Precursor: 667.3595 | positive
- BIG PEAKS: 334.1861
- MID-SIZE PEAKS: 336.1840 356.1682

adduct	[2M+H]+
neutral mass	333.1763
formula	C19H27NO2S
precursor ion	C38H55N2O4S2+
instrument	Bruker timsTOF Pro 2
collision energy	20 eV
ccs	248.7
